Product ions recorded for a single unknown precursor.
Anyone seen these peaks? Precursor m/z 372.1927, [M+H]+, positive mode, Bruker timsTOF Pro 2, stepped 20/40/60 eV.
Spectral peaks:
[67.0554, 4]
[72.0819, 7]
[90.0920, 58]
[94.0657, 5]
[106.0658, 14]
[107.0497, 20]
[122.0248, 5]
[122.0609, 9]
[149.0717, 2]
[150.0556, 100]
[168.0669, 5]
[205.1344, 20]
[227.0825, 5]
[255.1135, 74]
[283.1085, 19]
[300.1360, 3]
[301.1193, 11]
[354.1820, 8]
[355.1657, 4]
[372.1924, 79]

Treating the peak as [M+H]+ leaves a neutral of 372.1927 - 1.0073 = 371.1854 Da.
Searched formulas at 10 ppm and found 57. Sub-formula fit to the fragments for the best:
C13H25N9O2S +0.6 ppm, 99%
C18H30NO5P -2.0 ppm, 100%
C19H30ClNO4 -2.5 ppm, 100%
C20H25N3O4 +2.5 ppm, 100%
C14H26N7O3P +5.3 ppm, 99%
Fragment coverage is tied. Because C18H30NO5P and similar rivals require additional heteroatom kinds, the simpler C20H25N3O4 is chosen (+2.5 ppm; RDBE 10).
Explained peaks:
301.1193 C16H17N2O4+, loss of C4H9N
283.1085 C16H15N2O3+, loss of C4H11NO
255.1135 C15H15N2O2+, loss of C5H11NO2
205.1344 C12H17N2O+, loss of C8H9NO3
150.0556 C8H8NO2+, loss of C12H18N2O2
122.0609 C7H8NO+, loss of C13H18N2O3
107.0497 C7H7O+, loss of C13H19N3O3
106.0658 C7H8N+, loss of C13H18N2O4
90.0920 C4H12NO+, loss of C16H14N2O3
Substructure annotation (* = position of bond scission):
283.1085 *C(=O)Cc1ccc(NC(=O)c2coc(C3CCC3)n2)cc1
255.1135 *Cc1ccc(NC(=O)c2coc(C3CCC3)n2)cc1
205.1344 *CC(CC)NC(=O)Cc1ccc(N*)cc1
150.0556 *C(=O)c1coc(C2CCC2)n1
The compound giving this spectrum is 2-cyclobutyl-N-(4-{[(1-hydroxybutan-2-yl)carbamoyl]methyl}phenyl)-1,3-oxazole-4-carboxamide, C20H25N3O4, SMILES c1cc(NC(=O)c2coc(C3CCC3)n2)ccc1CC(=O)NC(CC)CO.
